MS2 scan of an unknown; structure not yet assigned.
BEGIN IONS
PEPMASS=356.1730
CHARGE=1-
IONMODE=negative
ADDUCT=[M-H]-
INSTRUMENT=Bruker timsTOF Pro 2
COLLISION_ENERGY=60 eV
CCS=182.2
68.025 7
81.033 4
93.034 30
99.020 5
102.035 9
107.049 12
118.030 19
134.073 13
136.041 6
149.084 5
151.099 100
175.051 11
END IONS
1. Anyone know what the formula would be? C18H23N5O3
2. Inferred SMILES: CCOc1ccccc1C(=O)NCC(=O)N1CCCCC1c1nc[nH]n1
